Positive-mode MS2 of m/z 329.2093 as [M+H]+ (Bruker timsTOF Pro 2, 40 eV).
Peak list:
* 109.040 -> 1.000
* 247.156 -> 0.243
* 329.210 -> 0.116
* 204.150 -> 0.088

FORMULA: C17H24N6O
SMILES: Cn1cc(C(=O)N2CCCC(c3nnc4n3CCCCC4)C2)cn1
